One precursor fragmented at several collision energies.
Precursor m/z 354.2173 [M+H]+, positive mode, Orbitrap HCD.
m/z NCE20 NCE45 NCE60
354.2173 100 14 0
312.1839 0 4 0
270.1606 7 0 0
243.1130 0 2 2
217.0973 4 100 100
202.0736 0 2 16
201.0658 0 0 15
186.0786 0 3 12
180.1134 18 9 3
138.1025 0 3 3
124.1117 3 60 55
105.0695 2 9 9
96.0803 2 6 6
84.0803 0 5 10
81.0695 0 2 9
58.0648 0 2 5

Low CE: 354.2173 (C21H28N3O2+) most intense. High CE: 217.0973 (C12H13N2O2+) most intense.
{"fragments": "217.0973 C12H13N2O2+; 202.0736 C11H10N2O2+; 201.0658 C11H9N2O2+; 186.0786 C11H10N2O+; 124.1117 C8H14N+", "formula": "C21H27N3O2", "smiles": "COc1cc2nccc(N3CC(N4CC5CCCC5C4)C3)c2cc1OC"}
